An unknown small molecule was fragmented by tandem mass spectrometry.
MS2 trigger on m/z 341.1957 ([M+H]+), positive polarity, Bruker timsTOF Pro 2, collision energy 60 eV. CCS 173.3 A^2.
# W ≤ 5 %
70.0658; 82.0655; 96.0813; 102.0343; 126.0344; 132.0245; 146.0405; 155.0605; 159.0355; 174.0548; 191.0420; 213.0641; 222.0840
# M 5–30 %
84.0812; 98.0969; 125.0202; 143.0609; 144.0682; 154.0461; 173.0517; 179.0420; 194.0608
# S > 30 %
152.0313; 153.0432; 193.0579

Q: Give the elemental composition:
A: C17H23F3N4
Q: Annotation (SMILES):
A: CN(C)C1CCN(CCNc2ccc(C(F)(F)F)c(C#N)c2)CC1
Q: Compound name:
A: 5-({2-[4-(dimethylamino)piperidin-1-yl]ethyl}amino)-2-(trifluoromethyl)benzonitrile
